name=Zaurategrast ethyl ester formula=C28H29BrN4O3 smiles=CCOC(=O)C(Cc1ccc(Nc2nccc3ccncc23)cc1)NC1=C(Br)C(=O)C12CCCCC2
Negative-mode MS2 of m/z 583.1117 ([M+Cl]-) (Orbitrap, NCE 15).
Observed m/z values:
30-100% | 547.1342 [C28H28BrN4O3-]; 78.9183 [Br-]
5-30% | 467.2087 [C28H27N4O3-]
